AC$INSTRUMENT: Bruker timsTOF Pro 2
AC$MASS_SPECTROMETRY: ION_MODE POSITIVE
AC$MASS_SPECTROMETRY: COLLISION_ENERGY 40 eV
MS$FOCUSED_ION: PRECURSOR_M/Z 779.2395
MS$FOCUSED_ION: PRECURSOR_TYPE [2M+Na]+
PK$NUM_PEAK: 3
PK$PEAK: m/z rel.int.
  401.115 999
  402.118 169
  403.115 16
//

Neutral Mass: 378.1249
Formula: C18H22N2O5S
Precursor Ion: C36H44N4NaO10S2+
